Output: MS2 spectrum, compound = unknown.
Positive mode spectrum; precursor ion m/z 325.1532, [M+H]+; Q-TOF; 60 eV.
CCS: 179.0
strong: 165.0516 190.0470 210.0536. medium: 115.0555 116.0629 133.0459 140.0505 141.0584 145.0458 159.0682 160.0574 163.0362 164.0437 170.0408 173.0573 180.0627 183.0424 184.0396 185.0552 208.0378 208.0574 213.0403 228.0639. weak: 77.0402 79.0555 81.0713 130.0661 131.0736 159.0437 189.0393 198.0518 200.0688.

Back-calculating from [M+H]+, 325.1532 - 1.0073 yields a neutral mass of 324.1459 Da.
Formula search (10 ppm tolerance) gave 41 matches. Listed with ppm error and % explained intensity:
C12H17FN8O2 +0.2 ppm, 86%
C17H19F3N2O +3.0 ppm, 91%
C15H16N8O +3.8 ppm, 83%
C13H26FN2O2PS +7.0 ppm, 79%
C14H20N4O5 +7.9 ppm, 77%
Final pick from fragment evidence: C17H19F3N2O, at +3.0 ppm, RDBE 8.
What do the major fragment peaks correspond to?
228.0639 C11H9F3NO+, loss of C6H11N
213.0403 C10H6F3NO+, loss of C7H14N
210.0536 C11H7F3N+, loss of C6H13NO
208.0574 C11H8F2NO+, loss of C6H12FN
208.0378 C11H5F3N+, loss of C6H15NO
183.0424 C10H6F3+, loss of C7H14N2O
173.0573 C9H8F3+, loss of C8H12N2O
164.0437 C10H6F2+, loss of C7H14FN2O
159.0682 C10H9NO+, loss of C7H11F3N
Here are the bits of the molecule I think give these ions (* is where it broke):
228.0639 *C(=O)N1CCc2ccc(C(F)(F)F)cc2C1
183.0424 *CCc1ccc(C(F)(F)F)cc1C*
159.0682 *C(=O)N1CCc2ccc(*)cc2C1
Conclusion: rac-(1R,2R,4S,5S)-4-[7-(trifluoromethyl)-1,2,3,4-tetrahydroisoquinoline-2-carbonyl]bicyclo[3.1.0]hexan-2-amine, C17H19F3N2O, NC1CC(C(=O)N2CCc3ccc(C(F)(F)F)cc3C2)C2CC12.
